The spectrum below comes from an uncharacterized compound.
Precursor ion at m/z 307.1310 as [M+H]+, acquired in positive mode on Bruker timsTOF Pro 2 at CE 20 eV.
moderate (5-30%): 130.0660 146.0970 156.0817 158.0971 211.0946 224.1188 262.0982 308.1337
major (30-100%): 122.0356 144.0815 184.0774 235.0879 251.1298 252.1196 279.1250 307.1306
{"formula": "C16H14N6O", "smiles": "O=C(Nc1cncnc1)c1nnn(-c2ccccc2)c1C1CC1", "name": "5-cyclopropyl-1-phenyl-N-(pyrimidin-5-yl)-1H-1,2,3-triazole-4-carboxamide"}
